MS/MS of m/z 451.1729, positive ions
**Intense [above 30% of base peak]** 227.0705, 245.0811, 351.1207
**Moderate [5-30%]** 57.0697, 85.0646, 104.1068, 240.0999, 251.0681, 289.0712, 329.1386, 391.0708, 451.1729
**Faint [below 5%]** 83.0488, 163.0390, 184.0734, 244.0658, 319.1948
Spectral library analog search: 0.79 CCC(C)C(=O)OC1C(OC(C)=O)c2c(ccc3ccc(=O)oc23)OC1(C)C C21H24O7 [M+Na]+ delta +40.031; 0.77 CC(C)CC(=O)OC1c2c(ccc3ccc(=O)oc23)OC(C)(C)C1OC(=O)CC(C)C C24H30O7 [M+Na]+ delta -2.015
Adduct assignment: [M+Na]+
Empirical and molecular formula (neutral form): C24H28O7
Give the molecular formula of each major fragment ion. 351.1207 C19H20NaO5+; 289.0712 C15H13O6+; 251.0681 C14H12NaO3+; 245.0811 C14H13O4+; 227.0705 C14H11O3+
Assigned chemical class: Pyranocoumarins
SMILES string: C(C(=O)OC1c2c(ccc3ccc(=O)oc23)OC(C)(C)C1OC(=O)CC(C)C)=C(C)C
What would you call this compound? [8,8-dimethyl-10-(3-methylbut-2-enoyloxy)-2-oxo-9,10-dihydropyrano[2,3-f]chromen-9-yl] 3-methylbutanoate
Found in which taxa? Glehnia littoralis
Instrument: Orbitrap ID-X
Collision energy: 30% (normalized)
